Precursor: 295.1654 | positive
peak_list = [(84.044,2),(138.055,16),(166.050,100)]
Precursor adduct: [M+H]+
Which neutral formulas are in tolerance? C15H22N2O4 (+0.6 ppm), C16H18N6 (-4.0 ppm), C9H23N6O3P (+4.1 ppm); 10 CHNOPSFCl formulas within 5 ppm
Suggest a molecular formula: C15H22N2O4
Main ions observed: 166.050 C8H8NO3+; 138.055 C7H8NO2+
Rings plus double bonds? 6
What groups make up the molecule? amide, pyridine
Propose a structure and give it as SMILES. CCC1(NC(=O)Cn2c(C)cc(O)cc2=O)CCOCC1
MS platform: Orbitrap ID-X
Collision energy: NCE 30%
